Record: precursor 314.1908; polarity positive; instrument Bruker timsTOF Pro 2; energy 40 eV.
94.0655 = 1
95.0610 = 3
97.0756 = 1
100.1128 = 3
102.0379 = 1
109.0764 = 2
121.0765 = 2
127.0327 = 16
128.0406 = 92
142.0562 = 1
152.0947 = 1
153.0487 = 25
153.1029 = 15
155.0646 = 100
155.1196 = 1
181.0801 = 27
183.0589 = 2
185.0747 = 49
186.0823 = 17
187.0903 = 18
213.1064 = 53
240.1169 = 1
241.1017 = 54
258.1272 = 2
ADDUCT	[M+H]+
NEUTRAL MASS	313.1824
FORMULA	C15H27N3O2S
FRAGMENTS	241.1017 C11H17N2O2S+, 155.0646 C7H11N2S+, 128.0406 C5H8N2S+
SMILES	COCCn1c(SC(C)C(=O)NC(C)(C)C)nc(C)c1C
